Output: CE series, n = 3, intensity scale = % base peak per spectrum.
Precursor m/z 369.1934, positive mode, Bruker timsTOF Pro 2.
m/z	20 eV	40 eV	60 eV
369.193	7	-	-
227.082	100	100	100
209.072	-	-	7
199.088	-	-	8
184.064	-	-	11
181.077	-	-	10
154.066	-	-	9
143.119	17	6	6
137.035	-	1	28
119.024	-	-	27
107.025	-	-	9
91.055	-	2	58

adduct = [M+H]+
fragments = 227.082 C13H11N2O2+, 184.064 C11H8N2O+, 181.077 C12H9N2+, 143.119 C7H15N2O+, 137.035 C6H5N2O2+, 119.024 C6H3N2O+, 91.055 C7H7+
formula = C20H24N4O3
smiles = N1(C(=O)Nc2ccc(Oc3ccc(C)cc3)nc2)CCN2CCOCC2C1
